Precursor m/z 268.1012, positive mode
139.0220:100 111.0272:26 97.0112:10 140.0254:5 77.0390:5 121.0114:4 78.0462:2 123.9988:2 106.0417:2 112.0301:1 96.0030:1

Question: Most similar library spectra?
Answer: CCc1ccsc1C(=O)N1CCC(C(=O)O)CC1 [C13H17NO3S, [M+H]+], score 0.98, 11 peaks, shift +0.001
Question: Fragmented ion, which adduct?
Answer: [M+H]+
Question: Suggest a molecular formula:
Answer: C13H17NO3S
Question: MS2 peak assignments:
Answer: 139.0220 C7H7OS+, 111.0272 C6H7S+, 97.0112 C5H5S+
Question: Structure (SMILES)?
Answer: c1(CC)ccsc1C(=O)N1CCC(C)(C(=O)O)C1
Question: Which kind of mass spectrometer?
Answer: Bruker timsTOF Pro 2
Question: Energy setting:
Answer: 40 eV
Question: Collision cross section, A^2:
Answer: 156.8
